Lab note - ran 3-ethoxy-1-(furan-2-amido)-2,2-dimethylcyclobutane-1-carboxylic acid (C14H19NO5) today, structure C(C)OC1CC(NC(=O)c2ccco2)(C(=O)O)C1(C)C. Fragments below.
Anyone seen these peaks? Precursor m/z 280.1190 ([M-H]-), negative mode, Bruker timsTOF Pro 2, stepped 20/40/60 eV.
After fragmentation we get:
major (>30%) | 280.120
moderate (5-30%) | 121.019 136.040 180.030 190.087 236.129
minor (<5%) | 67.019 94.066 95.014 122.061
Ion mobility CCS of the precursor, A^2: 169.7
